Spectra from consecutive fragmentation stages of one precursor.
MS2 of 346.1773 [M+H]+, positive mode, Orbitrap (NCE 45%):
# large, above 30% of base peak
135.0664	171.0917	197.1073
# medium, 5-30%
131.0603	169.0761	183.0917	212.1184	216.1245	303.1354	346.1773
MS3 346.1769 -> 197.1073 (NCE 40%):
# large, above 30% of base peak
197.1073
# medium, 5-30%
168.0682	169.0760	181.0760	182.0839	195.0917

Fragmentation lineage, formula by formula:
C19H20N7+ -(C6H7N5)-> C13H13N2+
Formula	C19H19N7
Smiles	Cc1nnc2c(N3CCC(c4ccc5cccnc5n4)CC3)nccn12
